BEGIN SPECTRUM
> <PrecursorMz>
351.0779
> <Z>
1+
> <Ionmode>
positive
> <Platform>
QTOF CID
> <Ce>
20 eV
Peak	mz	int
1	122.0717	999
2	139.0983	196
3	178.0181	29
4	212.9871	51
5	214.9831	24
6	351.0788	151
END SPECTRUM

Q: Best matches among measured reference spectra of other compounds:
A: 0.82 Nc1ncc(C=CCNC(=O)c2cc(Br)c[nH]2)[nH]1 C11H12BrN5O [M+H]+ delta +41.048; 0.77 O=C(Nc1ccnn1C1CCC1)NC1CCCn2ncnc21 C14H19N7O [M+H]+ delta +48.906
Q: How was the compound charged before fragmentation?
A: [M+H]+
Q: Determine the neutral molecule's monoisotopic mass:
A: 350.0701
Q: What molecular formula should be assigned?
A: C16H16Cl2N4O
Q: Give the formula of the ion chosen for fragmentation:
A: C16H17Cl2N4O+
Q: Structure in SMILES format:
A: O=C(NC1(c2nnc[nH]2)CCC1)C1CC1c1ccc(Cl)c(Cl)c1
